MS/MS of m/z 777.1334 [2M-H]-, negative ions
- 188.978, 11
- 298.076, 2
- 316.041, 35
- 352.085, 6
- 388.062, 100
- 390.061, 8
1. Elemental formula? C16H20ClNO6S
2. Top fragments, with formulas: 388.062 C16H19ClNO6S-; 316.041 C13H15ClNO4S-; 188.978 C7H6ClO2S-
3. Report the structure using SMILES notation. CS(=O)(=O)c1ccc(Cl)c(C(=O)N(CCC(=O)O)C2CCOCC2)c1
4. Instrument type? Bruker timsTOF Pro 2
5. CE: 40 eV
6. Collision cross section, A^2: 259.3
